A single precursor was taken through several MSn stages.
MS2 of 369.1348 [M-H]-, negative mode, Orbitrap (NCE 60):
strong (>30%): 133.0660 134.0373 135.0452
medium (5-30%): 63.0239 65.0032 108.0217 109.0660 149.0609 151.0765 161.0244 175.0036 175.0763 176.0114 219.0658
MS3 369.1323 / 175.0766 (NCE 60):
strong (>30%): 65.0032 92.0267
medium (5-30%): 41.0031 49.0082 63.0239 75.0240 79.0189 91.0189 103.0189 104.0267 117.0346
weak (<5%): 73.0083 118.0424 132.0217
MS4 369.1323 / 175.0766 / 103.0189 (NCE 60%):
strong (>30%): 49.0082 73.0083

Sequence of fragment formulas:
C21H21O6-, minus C10H10O4 gives C11H11O2-, minus C4H8O gives C7H3O-
1. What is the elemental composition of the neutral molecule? C21H22O6
2. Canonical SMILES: COc1cc(C2CC(=O)c3c(cc(O)c(CC=C(C)C)c3O)O2)ccc1O
3. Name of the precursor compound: 5,7-dihydroxy-2-(4-hydroxy-3-methoxyphenyl)-6-(3-methylbut-2-enyl)-2,3-dihydrochromen-4-one
4. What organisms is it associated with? Paulownia tomentosa
